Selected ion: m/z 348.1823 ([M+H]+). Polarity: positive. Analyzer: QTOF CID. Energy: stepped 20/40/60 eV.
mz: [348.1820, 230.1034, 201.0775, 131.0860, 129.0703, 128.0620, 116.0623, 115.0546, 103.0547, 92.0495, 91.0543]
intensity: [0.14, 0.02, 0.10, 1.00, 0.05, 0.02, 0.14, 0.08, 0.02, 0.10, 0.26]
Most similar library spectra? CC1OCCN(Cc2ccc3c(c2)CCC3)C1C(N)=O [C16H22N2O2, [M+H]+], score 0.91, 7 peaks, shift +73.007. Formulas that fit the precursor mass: C20H21N5O (+1.2 ppm), C17H22FN5O2 (-2.1 ppm), C9H24ClF2N9O (-2.9 ppm); 40 CHNOPSFCl formulas within 10 ppm. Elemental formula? C20H21N5O. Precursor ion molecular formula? C20H22N5O+. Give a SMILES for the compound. O=C(NCc1ccc(C2CC2)cc1)Nc1cnn(Cc2ccccn2)c1.
